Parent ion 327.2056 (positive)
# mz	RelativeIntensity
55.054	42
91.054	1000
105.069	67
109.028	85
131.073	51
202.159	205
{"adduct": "[M+H]+", "formula": "C20H26N2O2", "fragments": "202.159 C14H20N+, 131.073 C9H9N+, 109.028 C6H5O2+, 105.069 C8H9+, 91.054 C7H7+, 55.054 C4H7+", "smiles": "CCCCCCc1ccc(C(C)=NNC(=O)c2ccoc2C)cc1", "name": "N'-[1-(4-hexylphenyl)ethylidene]-2-methyl-3-furohydrazide", "instrument": "Orbitrap ID-X", "collision_energy": "60% (normalized)"}
